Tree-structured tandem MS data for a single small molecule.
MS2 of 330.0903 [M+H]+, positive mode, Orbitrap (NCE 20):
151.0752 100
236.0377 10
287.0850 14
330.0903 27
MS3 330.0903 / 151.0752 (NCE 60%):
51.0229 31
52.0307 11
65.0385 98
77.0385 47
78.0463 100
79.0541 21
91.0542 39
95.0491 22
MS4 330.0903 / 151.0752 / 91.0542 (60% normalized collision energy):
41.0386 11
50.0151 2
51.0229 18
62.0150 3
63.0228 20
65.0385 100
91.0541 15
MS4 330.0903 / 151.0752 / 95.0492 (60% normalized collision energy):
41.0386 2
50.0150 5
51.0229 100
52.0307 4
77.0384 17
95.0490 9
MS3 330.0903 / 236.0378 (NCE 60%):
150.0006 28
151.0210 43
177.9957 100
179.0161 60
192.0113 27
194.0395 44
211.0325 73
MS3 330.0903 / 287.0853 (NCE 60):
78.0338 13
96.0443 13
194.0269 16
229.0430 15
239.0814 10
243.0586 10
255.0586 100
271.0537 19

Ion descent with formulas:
C16H16N3O3S+, minus C7H5N3OS gives C9H11O2+, minus C2H4O2 gives C7H7+
C16H16N3O3S+, minus C7H5N3OS gives C9H11O2+, minus C3H4O gives C6H7O+
C16H16N3O3S+, minus CHNO gives C15H15N2O2S+
What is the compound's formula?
C16H15N3O3S
Structure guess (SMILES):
COc1cc(CSc2nc(=O)n3ccccc3n2)cc(OC)c1
